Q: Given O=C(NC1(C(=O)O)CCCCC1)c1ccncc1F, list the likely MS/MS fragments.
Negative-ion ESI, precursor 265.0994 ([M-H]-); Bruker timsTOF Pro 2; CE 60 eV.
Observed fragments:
strong (>30%): 76.0194 96.0256
medium (5-30%): 78.0353
weak (<5%): 132.0328 145.0422 158.0486
